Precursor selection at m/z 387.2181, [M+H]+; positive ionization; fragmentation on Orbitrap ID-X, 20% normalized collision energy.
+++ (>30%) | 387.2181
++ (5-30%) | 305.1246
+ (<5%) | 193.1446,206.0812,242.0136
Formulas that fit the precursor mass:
C24H26N4O (+0.4 ppm), C10H31N10O2PS (+4.8 ppm), C9H24F6N10 (+4.8 ppm); 38 CHNOPSFCl formulas within 5 ppm
Neutral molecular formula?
C24H26N4O
Molecular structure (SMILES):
O=C(C1CC1c1ccc2ccccc2c1)N1CCn2c(nnc2C2CCCC2)C1
